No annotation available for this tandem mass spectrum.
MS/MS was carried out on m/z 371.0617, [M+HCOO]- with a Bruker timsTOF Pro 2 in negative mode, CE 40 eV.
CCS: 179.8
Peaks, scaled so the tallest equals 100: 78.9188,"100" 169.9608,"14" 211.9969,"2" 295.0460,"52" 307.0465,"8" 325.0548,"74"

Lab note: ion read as [M+HCOO]-, so M = 371.0617 - 44.9982 = 326.0635 Da.
Allowing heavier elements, C14H19BrN2O2 fits at +1.6 ppm (RDBE 6).
Fragment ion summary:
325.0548 C14H18BrN2O2-, loss of formic acid from the adduct (CH2O2)
307.0465 C14H16BrN2O-, loss of CH4O3
295.0460 C13H16BrN2O-, loss of C2H4O3
169.9608 C6H5BrN-, loss of C9H15NO4
78.9188 Br-, loss of C15H20N2O4; bromide
Rough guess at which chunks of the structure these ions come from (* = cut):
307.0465 *CCC(C(=O)NCCNc1cccc(Br)c1)C(*)C
295.0460 *CC(C(=O)NCCNc1cccc(Br)c1)C(*)C
169.9608 *Nc1cccc(Br)c1
The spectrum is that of N-{2-[(3-bromophenyl)amino]ethyl}-2-methyloxolane-3-carboxamide, C14H19BrN2O2, SMILES C(CNc1cccc(Br)c1)NC(=O)C1CCOC1C.
